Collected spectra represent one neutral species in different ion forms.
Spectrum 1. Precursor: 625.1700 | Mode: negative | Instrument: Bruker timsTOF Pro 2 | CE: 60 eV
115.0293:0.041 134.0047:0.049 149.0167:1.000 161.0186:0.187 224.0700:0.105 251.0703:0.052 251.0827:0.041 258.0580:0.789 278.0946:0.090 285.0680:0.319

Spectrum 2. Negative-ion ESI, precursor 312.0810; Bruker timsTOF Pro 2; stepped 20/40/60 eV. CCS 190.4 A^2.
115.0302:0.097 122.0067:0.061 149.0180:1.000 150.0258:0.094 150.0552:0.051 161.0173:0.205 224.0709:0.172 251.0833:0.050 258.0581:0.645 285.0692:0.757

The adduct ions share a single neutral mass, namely 313.0886 from 625.1700 as [2M-H]-, 313.0883 from 312.0810 as [M-H]-.
1. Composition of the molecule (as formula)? C16H15N3O2S
2. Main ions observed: from the [M-H]- precursor, 285.0692 C15H13N2O2S-, 258.0581 C14H12NO2S-, 161.0173 C8H5N2S-, 150.0258 C7H6N2S-, 149.0180 C7H5N2S-
3. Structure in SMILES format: Cc1ccc(C(=O)N2CCc3c(sc(N)c3C#N)C2)cc1O
